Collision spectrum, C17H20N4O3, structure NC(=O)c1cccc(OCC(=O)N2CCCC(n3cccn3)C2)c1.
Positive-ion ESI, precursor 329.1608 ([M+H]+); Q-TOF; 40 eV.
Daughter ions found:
         m/e       Height          ion
     79.0553           19        C6H7+
     82.0664           29       C5H8N+
     84.0821           34      C5H10N+
     96.0819          100      C6H10N+
    122.0610           24      C7H8NO+
    133.0288           16      C8H5O2+
    150.0555           21     C8H8NO2+
    161.0254           28      C9H5O3+
    173.0721           19    C10H9N2O+
    186.0922           25    C12H12NO+
    188.1083           75    C12H14NO+
    192.1135           92   C10H14N3O+
    200.1087           20    C13H14NO+
    201.0672           18   C11H9N2O2+
    216.1024           38   C13H14NO2+
    244.0975           82   C14H14NO3+
Ion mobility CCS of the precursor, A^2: 168.9
